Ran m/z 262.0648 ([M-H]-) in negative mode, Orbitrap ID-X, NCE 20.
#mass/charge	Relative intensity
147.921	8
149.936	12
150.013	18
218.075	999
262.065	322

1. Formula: C12H13N3O2S
2. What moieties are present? carboxylic acid, piperidine, thiophene, pyrimidine
3. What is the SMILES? O=C(O)C1CCCN(c2ncnc3sccc23)C1
